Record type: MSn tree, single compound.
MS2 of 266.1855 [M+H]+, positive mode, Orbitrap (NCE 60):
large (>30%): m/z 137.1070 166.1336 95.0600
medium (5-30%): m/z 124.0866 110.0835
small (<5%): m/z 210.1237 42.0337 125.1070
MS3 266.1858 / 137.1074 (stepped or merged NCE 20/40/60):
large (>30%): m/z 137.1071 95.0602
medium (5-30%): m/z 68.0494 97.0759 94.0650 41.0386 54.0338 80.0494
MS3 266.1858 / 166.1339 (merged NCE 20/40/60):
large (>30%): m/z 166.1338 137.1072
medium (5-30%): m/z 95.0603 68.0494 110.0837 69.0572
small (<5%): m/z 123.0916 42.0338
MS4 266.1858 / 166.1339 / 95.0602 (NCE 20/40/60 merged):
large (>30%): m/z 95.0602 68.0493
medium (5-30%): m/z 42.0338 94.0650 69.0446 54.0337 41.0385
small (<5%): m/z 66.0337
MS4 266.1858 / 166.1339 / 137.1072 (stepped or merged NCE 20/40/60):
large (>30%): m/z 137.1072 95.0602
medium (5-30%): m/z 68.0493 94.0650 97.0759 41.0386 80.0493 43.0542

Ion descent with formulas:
C14H24N3O2+, minus C6H11NO2 gives C8H13N2+
C14H24N3O2+, minus C5H8O2 gives C9H16N3+, minus C4H9N gives C5H7N2+
C14H24N3O2+, minus C5H8O2 gives C9H16N3+, minus CH3N gives C8H13N2+
Formula: C14H23N3O2
Smiles: CC(C)c1n[nH]c2c1CN(C(=O)OC(C)(C)C)CC2
